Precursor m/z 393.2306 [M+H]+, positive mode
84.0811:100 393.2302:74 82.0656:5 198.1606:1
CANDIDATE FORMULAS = C11H31F2N8O3P (+2.2 ppm), C20H29FN4O3 (+2.4 ppm), C20H32N4O2S (-3.2 ppm), C14H30FN8O2P (+5.1 ppm), C19H34ClF5 (-9.2 ppm); 55 CHNOPSFCl formulas within 10 ppm
FORMULA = C20H29FN4O3
PRECURSOR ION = C20H30FN4O3+
GROUPS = amide, methoxy, tertiary amine, urea, benzene ring, piperazine, pyrrolidine
SMILES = COc1ccc(CCNC(=O)N2CCN(C(=O)C3CCCN3C)CC2)cc1F
INSTRUMENT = Bruker timsTOF Pro 2
COLLISION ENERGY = 20/40/60 eV combined
CCS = 181.8
